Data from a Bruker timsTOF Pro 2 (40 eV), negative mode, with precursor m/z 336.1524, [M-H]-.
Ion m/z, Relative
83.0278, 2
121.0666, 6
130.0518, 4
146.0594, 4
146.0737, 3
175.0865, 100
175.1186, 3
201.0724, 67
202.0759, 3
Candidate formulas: C22H24ClN (-0.2 ppm), C17H21F2N3O2 (-1.5 ppm), C15H26F2NO3P (-6.4 ppm), C15H29ClNO3P (+6.9 ppm); 37 CHNOPSFCl formulas within 10 ppm
Empirical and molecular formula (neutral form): C17H21F2N3O2
Which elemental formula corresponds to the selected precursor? C17H20F2N3O2-
Predicted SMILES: COCc1ccc(CNc2nnc(C3CCC(F)(F)CC3)o2)cc1
